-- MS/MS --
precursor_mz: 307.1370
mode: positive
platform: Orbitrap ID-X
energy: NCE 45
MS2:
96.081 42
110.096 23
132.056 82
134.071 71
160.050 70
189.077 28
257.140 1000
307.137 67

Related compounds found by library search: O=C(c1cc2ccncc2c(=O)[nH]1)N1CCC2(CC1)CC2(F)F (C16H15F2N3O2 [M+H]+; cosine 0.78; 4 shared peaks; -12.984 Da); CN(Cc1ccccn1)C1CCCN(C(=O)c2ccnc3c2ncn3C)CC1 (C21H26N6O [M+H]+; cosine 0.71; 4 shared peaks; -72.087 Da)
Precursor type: [M+H]+
Formulas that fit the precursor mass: C15H16F2N4O (+1.7 ppm), C17H22O3S (+2.5 ppm), C15H24F2S2 (+3.2 ppm); 14 CHNOPSFCl formulas within 5 ppm
Formula: C15H16F2N4O
What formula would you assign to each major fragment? 257.140 C14H17N4O+, 134.071 C7H8N3+, 132.056 C7H6N3+
Enter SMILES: O=C(Cn1ncc2ncccc21)N1CCC2(CC1)CC2(F)F
